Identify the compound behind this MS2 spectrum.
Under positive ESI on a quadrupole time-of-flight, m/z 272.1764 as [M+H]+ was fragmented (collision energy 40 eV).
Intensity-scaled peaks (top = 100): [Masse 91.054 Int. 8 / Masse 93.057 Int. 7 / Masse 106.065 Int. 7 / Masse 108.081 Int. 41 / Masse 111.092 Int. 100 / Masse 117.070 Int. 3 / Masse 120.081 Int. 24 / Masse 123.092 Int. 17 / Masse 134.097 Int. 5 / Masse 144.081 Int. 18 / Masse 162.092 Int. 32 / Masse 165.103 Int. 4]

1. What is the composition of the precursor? C16H22N3O+
2. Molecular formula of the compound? C16H21N3O
3. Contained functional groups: amide, benzene ring, pyrazole
4. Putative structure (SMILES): Cc1ccc(NC(=O)CCn2nc(C)c(C)c2C)cc1
